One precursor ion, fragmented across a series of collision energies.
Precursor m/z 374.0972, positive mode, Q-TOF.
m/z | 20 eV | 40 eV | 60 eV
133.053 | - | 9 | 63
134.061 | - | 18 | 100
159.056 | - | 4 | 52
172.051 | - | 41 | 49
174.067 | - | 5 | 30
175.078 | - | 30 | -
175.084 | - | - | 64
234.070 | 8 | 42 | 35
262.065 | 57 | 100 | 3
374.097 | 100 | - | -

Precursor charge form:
[M+H]+
Write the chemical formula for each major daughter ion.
234.070 C11H12N3OS+
Neutral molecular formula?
C18H16FN3O3S
What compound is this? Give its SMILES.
COc1ccc(-c2nsc(NC(=O)C(C)Oc3ccc(F)cc3)n2)cc1
